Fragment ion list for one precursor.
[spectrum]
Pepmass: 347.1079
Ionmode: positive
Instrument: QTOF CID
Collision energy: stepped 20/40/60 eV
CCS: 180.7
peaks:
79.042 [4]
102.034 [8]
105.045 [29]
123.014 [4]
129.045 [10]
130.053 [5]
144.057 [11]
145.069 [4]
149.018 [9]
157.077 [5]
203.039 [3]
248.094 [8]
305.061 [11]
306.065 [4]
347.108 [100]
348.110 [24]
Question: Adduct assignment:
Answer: [M+H]+
Question: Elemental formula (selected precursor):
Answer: C18H15N6S+
Question: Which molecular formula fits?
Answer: C18H14N6S
Question: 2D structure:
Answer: S(c1cnc2ccccc2n1)c1nnc(-c2ccncc2)n1C1CC1
